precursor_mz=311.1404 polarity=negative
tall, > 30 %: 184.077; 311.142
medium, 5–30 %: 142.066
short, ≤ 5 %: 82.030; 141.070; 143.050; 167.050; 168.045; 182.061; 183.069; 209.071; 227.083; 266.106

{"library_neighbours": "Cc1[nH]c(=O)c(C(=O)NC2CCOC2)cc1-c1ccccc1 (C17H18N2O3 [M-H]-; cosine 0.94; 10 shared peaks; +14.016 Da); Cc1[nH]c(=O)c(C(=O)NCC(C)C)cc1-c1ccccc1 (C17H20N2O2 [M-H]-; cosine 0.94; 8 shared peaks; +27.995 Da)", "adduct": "[M-H]-", "formula": "C18H20N2O3", "fragments": "184.077 C12H10NO-, 168.045 C11H6NO-, 142.066 C10H8N-", "smiles": "Cc1[nH]c(=O)c(C(=O)NCC2CCCO2)cc1-c1ccccc1", "name": "6-methyl-2-oxo-N-{[(2R)-oxolan-2-yl]methyl}-5-phenyl-1,2-dihydropyridine-3-carboxamide", "instrument": "Bruker timsTOF Pro 2", "collision_energy": "40 eV", "ccs": "182.8"}
